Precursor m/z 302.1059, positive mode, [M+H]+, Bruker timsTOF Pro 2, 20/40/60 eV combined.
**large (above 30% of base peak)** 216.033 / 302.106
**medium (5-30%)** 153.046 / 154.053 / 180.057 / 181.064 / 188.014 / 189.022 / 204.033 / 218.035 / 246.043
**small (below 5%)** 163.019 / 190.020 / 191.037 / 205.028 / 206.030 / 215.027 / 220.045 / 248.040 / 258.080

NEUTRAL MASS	301.0982
FORMULA	C16H16ClN3O
FRAGMENTS	246.043 C12H9ClN3O+, 216.033 C11H7ClN3+, 204.033 C10H7ClN3+, 189.022 C10H6ClN2+, 154.053 C10H6N2+
GROUPS	alcohol, nitrile, benzene ring, pyridine, pyrrolidine, aryl chloride
SMILES	CC1(C)CN(c2c(C#N)cnc3c(Cl)cccc23)CC1O
NAME	8-chloro-4-(4-hydroxy-3,3-dimethylpyrrolidin-1-yl)quinoline-3-carbonitrile
